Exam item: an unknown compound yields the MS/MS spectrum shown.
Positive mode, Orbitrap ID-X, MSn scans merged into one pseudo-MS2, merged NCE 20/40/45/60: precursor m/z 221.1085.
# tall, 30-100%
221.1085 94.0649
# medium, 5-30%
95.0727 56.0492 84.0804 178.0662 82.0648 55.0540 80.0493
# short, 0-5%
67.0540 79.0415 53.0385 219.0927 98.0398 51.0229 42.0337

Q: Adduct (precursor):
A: [M+H]+
Q: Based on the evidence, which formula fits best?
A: C12H13FN2O
Q: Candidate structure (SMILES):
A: C1(c2noc3cc(F)ccc23)CCNCC1
